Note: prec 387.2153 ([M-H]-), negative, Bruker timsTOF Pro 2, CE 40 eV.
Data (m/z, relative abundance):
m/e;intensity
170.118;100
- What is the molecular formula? C19H28N6O3
- Report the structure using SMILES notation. CC(NC(=O)NC(c1nccn1C)c1nccn1C)C1CC(C(=O)O)C1(C)C
